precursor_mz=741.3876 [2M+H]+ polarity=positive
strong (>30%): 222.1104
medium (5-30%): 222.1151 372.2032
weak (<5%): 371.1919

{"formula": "C21H26N2O4", "groups": "amide, alcohol, methoxy, secondary amine, benzene ring", "smiles": "CCNC(=O)COc1ccc(CNC2c3ccccc3CC2O)cc1OC", "name": "N-ethyl-2-[4-({[(1S,2R)-2-hydroxy-2,3-dihydro-1H-inden-1-yl]amino}methyl)-2-methoxyphenoxy]acetamide", "instrument": "Bruker timsTOF Pro 2", "collision_energy": "40 eV", "ccs": "267.9"}
